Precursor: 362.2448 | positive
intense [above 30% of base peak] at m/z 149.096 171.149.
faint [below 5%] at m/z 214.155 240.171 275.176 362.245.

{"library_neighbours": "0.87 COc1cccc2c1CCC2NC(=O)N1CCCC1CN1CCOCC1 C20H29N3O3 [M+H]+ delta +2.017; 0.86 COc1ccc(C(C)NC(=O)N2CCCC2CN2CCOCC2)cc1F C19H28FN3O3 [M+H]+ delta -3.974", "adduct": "[M+H]+", "formula": "C20H31N3O3", "smiles": "N(C(=O)N1CCN(C2CCOCC2)CC1)C(C)c1cc(C)ccc1OC", "instrument": "Orbitrap ID-X", "collision_energy": "NCE 20%"}
